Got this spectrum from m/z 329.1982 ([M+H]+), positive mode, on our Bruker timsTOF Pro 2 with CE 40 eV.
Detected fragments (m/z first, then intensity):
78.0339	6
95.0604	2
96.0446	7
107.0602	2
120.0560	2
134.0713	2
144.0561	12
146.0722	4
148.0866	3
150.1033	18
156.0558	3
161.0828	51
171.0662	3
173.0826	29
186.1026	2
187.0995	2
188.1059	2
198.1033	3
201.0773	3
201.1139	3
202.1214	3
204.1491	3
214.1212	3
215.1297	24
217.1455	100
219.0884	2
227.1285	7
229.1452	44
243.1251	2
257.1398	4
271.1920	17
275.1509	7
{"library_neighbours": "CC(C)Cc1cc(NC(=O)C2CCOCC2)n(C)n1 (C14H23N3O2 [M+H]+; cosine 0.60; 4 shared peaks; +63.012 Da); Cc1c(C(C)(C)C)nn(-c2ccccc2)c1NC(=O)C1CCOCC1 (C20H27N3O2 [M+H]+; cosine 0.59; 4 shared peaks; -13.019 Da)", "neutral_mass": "328.1899", "formula": "C18H24N4O2", "smiles": "CC(C)(C)c1cc(NC(=O)COCC2CC2)n(-c2ccccn2)n1"}
